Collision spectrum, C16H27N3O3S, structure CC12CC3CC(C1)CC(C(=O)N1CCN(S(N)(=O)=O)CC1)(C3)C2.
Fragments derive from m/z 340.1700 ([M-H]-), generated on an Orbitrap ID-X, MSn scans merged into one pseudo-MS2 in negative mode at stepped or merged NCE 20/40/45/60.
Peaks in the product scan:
41.998 114 CNO-
63.962 44 O2S-
77.965 603 NO2S-
78.973 67 HNO2S-
79.957 38 O3S-
79.981 62 H2NO2S-
165.034 37
191.144 66 C13H19O-
192.139 421 C12H18NO-
218.155 201 C14H20NO-
261.197 563 C16H25N2O-
340.170 999 C16H26N3O3S-
